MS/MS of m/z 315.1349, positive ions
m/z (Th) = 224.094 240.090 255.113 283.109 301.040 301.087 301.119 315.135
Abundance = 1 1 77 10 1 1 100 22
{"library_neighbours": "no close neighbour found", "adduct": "[M+H]+", "formula": "C17H18N2O4", "smiles": "CCc1c(C(=O)OC)ncc2[nH]c3cc(OC)c(OC)cc3c12", "name": "DMCM", "instrument": "Orbitrap ID-X", "collision_energy": "20% (normalized)"}
